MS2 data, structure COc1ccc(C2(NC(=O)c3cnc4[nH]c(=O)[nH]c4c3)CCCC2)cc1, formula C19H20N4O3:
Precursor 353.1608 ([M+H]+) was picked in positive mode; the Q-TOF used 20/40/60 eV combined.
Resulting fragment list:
# abundant (30-100%)
179.057 [C7H7N4O2+]
# less abundant (5-30%)
134.036 [C6H4N3O+], 136.051 [C6H6N3O+], 353.161 [C19H21N4O3+]
# low abundance (0-5%)
93.045, 108.056 [C5H6N3+], 121.065 [C8H9O+], 162.030 [C7H4N3O2+], 175.113 [C12H15O+]
CCS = 193.1
